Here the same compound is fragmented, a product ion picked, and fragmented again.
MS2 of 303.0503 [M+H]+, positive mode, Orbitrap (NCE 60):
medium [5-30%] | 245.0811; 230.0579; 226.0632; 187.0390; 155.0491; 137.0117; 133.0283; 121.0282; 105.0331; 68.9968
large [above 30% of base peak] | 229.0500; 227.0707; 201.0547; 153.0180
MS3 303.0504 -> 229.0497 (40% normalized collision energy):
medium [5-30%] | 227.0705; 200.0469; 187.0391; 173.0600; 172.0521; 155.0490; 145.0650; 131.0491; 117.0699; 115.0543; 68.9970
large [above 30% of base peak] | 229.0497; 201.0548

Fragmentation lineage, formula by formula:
C15H11O7+ -(C2H2O3)-> C13H9O4+
1. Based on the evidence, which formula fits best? C15H10O7
2. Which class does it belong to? Phenylpropanoids and polyketides / Aurone flavonoids
3. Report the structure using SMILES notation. O=C1C(=Cc2cc(O)c(O)c(O)c2)Oc2cc(O)cc(O)c21
4. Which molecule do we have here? Bracteatin
